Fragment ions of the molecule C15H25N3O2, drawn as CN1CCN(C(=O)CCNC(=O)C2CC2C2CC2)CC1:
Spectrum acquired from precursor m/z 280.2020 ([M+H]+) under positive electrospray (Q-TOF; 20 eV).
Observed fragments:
intense (over 30%): 101.1076 [C5H13N2+], 180.1024 [C10H14NO2+], 280.2023 [C15H26N3O2+]. moderate (5 to 30%): 81.0703 [C6H9+], 109.0649 [C7H9O+], 138.0916 [C8H12NO+], 155.1187 [C8H15N2O+], 172.1450 [C8H18N3O+]. faint (up to 5%): 126.0922 [C7H12NO+].
Ion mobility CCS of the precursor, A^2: 165.2
